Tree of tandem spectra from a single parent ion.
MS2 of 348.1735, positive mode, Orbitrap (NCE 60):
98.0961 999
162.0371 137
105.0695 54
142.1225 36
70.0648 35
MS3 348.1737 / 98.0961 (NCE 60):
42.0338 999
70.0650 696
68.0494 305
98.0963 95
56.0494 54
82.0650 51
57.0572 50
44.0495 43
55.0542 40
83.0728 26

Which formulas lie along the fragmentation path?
C18H26N3O2S+, minus C12H14N2O2S gives C6H12N+
1. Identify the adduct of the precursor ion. [M+H]+
2. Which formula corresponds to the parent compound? C18H25N3O2S
3. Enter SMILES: O=C(CN1CCCCC1CCO)NCCc1nc2ccccc2s1
